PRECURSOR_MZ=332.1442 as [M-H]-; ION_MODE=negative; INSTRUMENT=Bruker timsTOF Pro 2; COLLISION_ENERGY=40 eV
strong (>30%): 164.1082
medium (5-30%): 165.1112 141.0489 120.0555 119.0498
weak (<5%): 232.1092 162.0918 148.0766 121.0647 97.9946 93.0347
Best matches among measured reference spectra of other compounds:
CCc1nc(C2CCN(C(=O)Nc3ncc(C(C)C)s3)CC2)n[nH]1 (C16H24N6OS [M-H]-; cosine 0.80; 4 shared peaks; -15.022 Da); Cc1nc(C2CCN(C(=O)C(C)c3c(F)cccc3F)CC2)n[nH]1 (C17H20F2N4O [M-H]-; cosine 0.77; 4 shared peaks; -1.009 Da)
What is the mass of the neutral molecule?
333.1511
What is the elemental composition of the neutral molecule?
C17H23N3O2S
Fragment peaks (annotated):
164.1082 C10H14NO-; 141.0489 C6H9N2S-; 121.0647 C8H9O-; 119.0498 C8H7O-; 93.0347 C6H5O-
In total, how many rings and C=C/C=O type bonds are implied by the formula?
8
Functional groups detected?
phenol, urea, benzene ring, thiazole
Resolved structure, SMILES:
CCN(C(=O)Nc1ncc(C(C)C)s1)C(C)c1cccc(O)c1
